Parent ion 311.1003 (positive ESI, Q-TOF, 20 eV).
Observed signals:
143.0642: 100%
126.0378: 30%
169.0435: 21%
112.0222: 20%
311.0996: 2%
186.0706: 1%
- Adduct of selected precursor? [M+H]+
- Give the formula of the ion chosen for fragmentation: C13H19N4OS2+
- Anyone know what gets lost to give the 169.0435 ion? C6H10N2S
- Elemental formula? C13H18N4OS2
- Number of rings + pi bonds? 7
- Assigned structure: Cc1nc(CN(C)C(=O)NC(C)c2csc(C)n2)cs1
